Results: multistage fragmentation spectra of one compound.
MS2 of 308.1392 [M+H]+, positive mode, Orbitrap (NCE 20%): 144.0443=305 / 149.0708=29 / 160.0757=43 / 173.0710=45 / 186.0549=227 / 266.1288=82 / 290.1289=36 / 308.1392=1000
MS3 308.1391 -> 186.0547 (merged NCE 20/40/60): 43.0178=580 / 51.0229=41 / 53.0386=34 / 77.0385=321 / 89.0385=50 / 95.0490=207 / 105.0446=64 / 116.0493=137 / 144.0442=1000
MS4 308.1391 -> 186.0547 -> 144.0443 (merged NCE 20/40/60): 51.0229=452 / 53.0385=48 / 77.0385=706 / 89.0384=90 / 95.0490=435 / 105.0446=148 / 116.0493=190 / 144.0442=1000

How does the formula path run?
C18H18N3O2+ -(C7H10N2)-> C11H8NO2+ -(C2H2O)-> C9H6NO+
1. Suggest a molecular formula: C18H17N3O2
2. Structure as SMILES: Cc1cc(C)nc(NC(=O)c2c(-c3ccccc3)noc2C)c1
3. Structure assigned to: N-(4,6-dimethylpyridin-2-yl)-5-methyl-3-phenyl-1,2-oxazole-4-carboxamide
